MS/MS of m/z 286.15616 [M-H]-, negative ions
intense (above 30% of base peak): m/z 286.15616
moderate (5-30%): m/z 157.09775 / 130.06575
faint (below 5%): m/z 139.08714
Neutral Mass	287.1634
Candidate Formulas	C7H23FN7O2P (-0.2 ppm), C16H21N3O2 (+0.2 ppm), C11H24F3N3S (-3.0 ppm), C11H22ClN7 (+3.2 ppm); 9 CHNOPSFCl formulas within 5 ppm
Formula	C16H21N3O2
Smiles	NC(Cc1c[nH]c2ccccc12)C(=O)N1CCCC(O)C1
Name	(2R)-2-amino-1-(3-hydroxypiperidin-1-yl)-3-(1H-indol-3-yl)propan-1-one
Instrument	Orbitrap ID-X
Collision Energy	NCE 20%
